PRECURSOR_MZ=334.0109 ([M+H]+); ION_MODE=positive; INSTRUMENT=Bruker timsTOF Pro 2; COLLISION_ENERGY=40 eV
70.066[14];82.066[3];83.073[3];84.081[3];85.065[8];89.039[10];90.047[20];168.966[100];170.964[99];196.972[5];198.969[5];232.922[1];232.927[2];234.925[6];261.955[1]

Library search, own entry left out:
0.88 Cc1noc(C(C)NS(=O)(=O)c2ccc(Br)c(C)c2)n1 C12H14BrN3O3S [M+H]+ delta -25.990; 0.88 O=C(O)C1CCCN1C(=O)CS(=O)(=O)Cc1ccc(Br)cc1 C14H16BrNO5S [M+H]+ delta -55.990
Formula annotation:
C12H16BrNO3S
Proposed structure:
Cc1cc(Br)cc(S(=O)(=O)N2CCCC2CO)c1
